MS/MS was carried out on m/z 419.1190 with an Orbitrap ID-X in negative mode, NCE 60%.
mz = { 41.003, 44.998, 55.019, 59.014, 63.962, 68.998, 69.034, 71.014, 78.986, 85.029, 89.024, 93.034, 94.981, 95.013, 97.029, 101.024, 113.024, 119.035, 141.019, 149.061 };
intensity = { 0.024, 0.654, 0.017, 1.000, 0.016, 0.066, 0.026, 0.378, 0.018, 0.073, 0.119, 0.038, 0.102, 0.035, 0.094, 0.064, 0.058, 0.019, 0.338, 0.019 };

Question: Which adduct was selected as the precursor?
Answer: [M+HCOO]-
Question: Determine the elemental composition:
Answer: C16H22O10
Question: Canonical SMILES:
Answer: C=CC1C(OC2OC(CO)C(O)C(O)C2O)OC=C2C(=O)OCCC21O
Question: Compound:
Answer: Swertiamarin
Question: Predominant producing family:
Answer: Gentianaceae
